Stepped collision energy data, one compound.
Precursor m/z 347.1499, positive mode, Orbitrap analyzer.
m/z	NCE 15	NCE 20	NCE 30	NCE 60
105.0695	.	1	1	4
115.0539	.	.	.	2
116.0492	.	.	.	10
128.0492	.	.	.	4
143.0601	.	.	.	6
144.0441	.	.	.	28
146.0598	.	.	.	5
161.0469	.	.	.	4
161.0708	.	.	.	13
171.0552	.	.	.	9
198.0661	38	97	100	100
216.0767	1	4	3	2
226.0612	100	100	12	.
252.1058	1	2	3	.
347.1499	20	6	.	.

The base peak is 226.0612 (C12H8N3O2+) when the collision energy is low and 198.0661 (C11H8N3O+) when it is high.
1. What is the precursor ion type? [M+H]+
2. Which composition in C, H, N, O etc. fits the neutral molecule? C20H18N4O2
3. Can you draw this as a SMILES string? O=C(Cn1c(-c2nnco2)cc2ccccc21)NCCc1ccccc1
